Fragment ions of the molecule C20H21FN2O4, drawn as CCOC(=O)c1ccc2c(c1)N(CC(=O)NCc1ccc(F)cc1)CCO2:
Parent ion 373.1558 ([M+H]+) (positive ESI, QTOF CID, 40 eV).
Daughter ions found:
+++, >30%: m/z 192.066 [C10H10NO3+]	220.097 [C12H14NO3+]	242.098	327.114 [C18H16FN2O3+]
++, 5-30%: m/z 109.045 [C7H6F+]	146.060 [C9H8NO+]	147.068 [C9H9NO+]	148.039 [C8H6NO2+]	164.035	174.055 [C10H8NO2+]	176.071 [C10H10NO2+]
+, <5%: m/z 214.065
Ion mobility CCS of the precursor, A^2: 258.2
